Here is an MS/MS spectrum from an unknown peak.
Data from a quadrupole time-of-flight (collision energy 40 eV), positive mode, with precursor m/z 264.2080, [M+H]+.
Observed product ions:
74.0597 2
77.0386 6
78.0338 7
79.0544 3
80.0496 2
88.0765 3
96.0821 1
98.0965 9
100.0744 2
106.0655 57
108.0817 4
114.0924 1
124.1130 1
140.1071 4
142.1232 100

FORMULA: C15H25N3O
SMILES: CC(NCC1CCN(CCO)CC1)c1cccnc1
